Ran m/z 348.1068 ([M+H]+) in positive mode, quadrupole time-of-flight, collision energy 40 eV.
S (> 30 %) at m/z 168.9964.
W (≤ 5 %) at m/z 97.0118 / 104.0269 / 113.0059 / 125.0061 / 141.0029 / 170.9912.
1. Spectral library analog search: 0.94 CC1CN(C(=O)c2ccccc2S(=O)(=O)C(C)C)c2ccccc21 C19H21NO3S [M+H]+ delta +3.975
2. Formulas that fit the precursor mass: C18H18FNO3S (+1.1 ppm), C13H13N7O5 (+4.9 ppm), C12H20F3NO5S (-5.5 ppm), C11H19F2NO9 (-9.4 ppm); 83 CHNOPSFCl formulas within 10 ppm
3. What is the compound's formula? C18H18FNO3S
4. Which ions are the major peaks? 168.9964 C7H5O3S+
5. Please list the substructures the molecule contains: amide, sulfone, benzene ring, aryl fluoride
6. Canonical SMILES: CC(C)S(=O)(=O)c1ccccc1C(=O)N1CCc2ccc(F)cc21
7. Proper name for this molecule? 6-fluoro-1-[2-(propane-2-sulfonyl)benzoyl]-2,3-dihydro-1H-indole
